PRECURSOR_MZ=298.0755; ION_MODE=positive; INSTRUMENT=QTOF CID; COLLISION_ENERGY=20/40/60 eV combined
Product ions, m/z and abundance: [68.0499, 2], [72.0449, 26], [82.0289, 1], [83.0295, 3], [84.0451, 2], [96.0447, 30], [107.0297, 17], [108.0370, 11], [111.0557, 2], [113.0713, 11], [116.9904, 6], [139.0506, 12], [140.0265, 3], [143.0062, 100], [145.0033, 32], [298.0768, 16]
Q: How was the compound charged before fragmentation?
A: [M+H]+
Q: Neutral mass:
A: 297.0680
Q: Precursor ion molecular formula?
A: C13H14ClFN3O2+
Q: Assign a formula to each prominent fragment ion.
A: 143.0062 C7H5ClF+; 139.0506 C6H7N2O2+; 107.0297 C7H4F+; 96.0447 C5H6NO+; 72.0449 C3H6NO+
Q: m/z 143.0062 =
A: C7H5ClF+
Q: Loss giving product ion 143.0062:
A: C6H9N3O2
Q: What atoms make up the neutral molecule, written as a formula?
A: C13H13ClFN3O2
Q: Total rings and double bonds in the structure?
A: 8
Q: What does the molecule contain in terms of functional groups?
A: urea; benzene ring; aryl fluoride; aryl chloride
Q: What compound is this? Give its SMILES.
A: C(NC(=O)NCc1ccc(F)c(Cl)c1)c1cc(C)no1
Q: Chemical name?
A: 1-[(3-chloro-4-fluorophenyl)methyl]-3-[(3-methyl-1,2-oxazol-5-yl)methyl]urea
